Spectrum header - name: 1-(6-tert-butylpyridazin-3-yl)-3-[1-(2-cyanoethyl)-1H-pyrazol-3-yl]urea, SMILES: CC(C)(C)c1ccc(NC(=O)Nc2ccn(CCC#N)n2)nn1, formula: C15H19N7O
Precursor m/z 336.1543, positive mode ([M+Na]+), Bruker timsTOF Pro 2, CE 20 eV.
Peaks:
mz,intensity
159.0627,3
159.0666,6
174.1005,37
185.0441,100
336.1542,30
